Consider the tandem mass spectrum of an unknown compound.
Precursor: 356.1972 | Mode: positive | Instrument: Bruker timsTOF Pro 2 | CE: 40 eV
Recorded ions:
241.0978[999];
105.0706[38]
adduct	[M+H]+
formula	C20H25N3O3
groups	alcohol; urea; benzene ring; pyridine; piperidine
smiles	c1cc(Oc2ccc(C)c(C)c2)ncc1NC(=O)N1CCC(O)C(C)C1
